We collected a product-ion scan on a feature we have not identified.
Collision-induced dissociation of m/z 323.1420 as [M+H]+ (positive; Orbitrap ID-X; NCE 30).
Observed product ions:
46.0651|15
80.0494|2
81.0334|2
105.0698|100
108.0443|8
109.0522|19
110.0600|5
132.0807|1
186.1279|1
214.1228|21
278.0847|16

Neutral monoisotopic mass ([M+H]+): 323.1420 - 1.0073 = 322.1347 Da
Taking C16H22N2O3S from the 23 candidates at 5 ppm (-1.2 ppm error, RDBE 7).
Annotated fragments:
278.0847 C14H16NO3S+, loss of dimethylamine or ethylamine (C2H7N)
110.0600 C6H8NO+, loss of C10H15NO2S
109.0522 C6H7NO+, loss of C10H16NO2S
108.0443 C6H6NO+, loss of C10H17NO2S
105.0698 C8H9+, loss of C8H14N2O3S
46.0651 C2H8N+, loss of C14H15NO3S
Structural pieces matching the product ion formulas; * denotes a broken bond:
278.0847 *C(CNS(=O)(=O)CCc1ccccc1)c1ccco1
105.0698 *CCc1ccccc1
Solution: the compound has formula C16H22N2O3S and SMILES CN(C)C(CNS(=O)(=O)CCc1ccccc1)c1ccco1.
